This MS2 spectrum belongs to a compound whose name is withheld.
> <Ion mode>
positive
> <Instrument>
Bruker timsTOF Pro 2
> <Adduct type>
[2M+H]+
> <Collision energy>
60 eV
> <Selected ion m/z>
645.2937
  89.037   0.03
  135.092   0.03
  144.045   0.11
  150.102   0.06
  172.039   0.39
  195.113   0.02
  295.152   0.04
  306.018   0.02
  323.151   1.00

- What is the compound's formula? C18H18N4O2
- Report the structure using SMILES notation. c1ccc2nc(O)cc(C(=O)N3CCC(c4ccn[nH]4)CC3)c2c1
